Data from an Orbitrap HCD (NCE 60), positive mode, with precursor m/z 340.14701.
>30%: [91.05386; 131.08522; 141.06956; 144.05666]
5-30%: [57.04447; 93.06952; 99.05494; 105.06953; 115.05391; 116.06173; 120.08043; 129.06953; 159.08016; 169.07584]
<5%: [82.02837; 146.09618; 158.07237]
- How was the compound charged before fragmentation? [M+H]+
- Which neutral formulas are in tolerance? C8H21ClF3N7O2 (0.0 ppm), C11H17N9O4 (-1.8 ppm), C19H21N3OS (-2.4 ppm), C13H20F3N3O4 (-2.5 ppm); 27 CHNOPSFCl formulas within 5 ppm
- Which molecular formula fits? C19H21N3OS
- Parent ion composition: C19H22N3OS+
- Structurally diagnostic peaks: 91.05386 = benzyl/tropylium
- RDB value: 11
- Please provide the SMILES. Cc1ccc(C2CC2C(=O)NNC(=S)NCc2ccccc2)cc1
- Proposed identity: N-benzyl-2-{[2-(4-methylphenyl)cyclopropyl]carbonyl}hydrazinecarbothioamide
